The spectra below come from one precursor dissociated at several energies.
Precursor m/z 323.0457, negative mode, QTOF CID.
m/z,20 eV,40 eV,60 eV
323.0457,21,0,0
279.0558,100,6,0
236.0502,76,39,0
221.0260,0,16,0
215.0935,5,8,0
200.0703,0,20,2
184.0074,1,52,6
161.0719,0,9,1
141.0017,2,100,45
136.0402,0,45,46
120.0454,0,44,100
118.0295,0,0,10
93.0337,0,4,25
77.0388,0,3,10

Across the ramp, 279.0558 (C11H11N4O3S-) is the base peak at the low end and 120.0454 (C7H6NO-) at the high end.
Precursor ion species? [M-H]-
Give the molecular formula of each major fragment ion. 279.0558 C11H11N4O3S-, 236.0502 C10H10N3O2S-, 184.0074 C7H6NO3S-, 141.0017 C6H5O2S-, 120.0454 C7H6NO-, 118.0295 C7H4NO-
Anyone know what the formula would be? C12H12N4O5S
Connectivity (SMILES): Cn1ncc(NS(=O)(=O)c2ccc(C(N)=O)cc2)c1C(=O)O
